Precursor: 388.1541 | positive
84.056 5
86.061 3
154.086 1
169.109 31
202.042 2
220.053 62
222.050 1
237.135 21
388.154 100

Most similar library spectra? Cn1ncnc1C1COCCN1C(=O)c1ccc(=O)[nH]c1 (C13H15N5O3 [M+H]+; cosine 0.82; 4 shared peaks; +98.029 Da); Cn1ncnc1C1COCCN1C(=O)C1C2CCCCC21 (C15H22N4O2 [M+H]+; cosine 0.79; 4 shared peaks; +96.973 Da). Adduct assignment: [M+H]+. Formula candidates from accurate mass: C19H22ClN5O2 (+1.6 ppm), C17H27ClN3O3P (-2.7 ppm), C15H20F3N7S (+3.9 ppm), C14H24F3N3O4S (+7.4 ppm), C10H23F2N9OS2 (+8.6 ppm); 99 CHNOPSFCl formulas within 10 ppm. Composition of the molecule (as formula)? C19H22ClN5O2. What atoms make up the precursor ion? C19H23ClN5O2+. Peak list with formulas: 237.135 C11H17N4O2+, 220.053 C12H11ClNO+, 169.109 C7H13N4O+, 86.061 C4H8NO+, 84.056 C3H6N3+. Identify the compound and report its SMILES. Cn1ncnc1C1COCCN1C(=O)CCCn1ccc2cc(Cl)ccc21. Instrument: Bruker timsTOF Pro 2. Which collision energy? 20 eV. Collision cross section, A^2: 178.2.
